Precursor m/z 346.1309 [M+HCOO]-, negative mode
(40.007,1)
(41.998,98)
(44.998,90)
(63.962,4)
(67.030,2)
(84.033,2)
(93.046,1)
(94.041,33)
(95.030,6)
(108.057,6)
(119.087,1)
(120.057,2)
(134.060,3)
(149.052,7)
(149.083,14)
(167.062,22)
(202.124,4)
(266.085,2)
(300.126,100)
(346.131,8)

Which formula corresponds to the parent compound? C15H16FN5O
MS2 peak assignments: 300.126 C15H15FN5O-, 94.041 C4H4N3-, 41.998 CNO-
Functional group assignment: urea; benzene ring; aryl fluoride
Structure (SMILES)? O=C(NCc1ccc(F)cc1)NC1CN(c2cnccn2)C1
MS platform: Orbitrap ID-X, MSn scans merged into one pseudo-MS2
Energy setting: stepped or merged NCE 15/20/40/60
